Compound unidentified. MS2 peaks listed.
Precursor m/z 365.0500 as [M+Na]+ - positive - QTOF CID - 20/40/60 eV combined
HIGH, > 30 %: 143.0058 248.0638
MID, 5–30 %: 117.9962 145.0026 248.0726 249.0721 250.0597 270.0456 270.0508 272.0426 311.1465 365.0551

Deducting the [M+Na]+ adduct from the precursor gives 365.0500 - 22.9892 = 342.0608 Da.
10 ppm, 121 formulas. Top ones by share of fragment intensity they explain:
C13H10ClF3N6 +0.1 ppm, 96%
C8H15F5N4OS2 +0.1 ppm, 96%
C15H16ClFN2O2S +0.8 ppm, 96%
C13H15N2O7P -2.7 ppm, 96%
C15H16ClFN2O2S and C13H10ClF3N6 explain the fragments about equally well. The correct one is C15H16ClFN2O2S (+0.8 ppm, RDBE 8).
Key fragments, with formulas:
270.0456 C14H11ClFNNa+, loss of CH5NO2S
248.0638 C14H12ClFN+, loss of CH4NNaO2S
143.0058 C7H5ClF+, loss of C8H11N2NaO2S
Which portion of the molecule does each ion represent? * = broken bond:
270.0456 *Cc1ccc(NCc2ccc(Cl)c(F)c2)cc1
248.0638 *Cc1ccc(NCc2ccc(Cl)c(F)c2)cc1
143.0058 *Cc1ccc(Cl)c(F)c1
Hence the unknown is C(Nc1ccc(CNS(C)(=O)=O)cc1)c1ccc(Cl)c(F)c1, corresponding to C15H16ClFN2O2S.
